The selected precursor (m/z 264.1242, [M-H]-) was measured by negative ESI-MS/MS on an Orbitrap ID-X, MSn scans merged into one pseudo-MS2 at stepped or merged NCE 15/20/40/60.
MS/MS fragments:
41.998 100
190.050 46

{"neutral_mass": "265.1314", "formula": "C14H19NO4", "smiles": "CC(C)(C)OC(=O)NC(CC(=O)O)c1ccccc1"}
